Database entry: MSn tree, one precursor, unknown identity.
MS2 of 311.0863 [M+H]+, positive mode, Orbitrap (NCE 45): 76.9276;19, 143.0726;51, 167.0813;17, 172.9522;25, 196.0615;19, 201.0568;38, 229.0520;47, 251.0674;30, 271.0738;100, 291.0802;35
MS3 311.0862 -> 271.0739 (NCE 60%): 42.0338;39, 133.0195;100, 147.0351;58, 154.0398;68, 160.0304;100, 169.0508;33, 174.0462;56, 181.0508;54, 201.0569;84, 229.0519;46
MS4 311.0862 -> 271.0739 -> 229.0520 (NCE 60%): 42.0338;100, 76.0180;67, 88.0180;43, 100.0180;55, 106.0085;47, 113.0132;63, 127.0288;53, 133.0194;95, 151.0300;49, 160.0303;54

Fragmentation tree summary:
C12H10F3N6O+ -(F2H2)-> C12H8FN6O+ -(CH2N2)-> C11H6FN4O+
Formula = C12H9F3N6O
Smiles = Cn1cc(NC(=O)c2ccc3nncn3c2)c(C(F)(F)F)n1
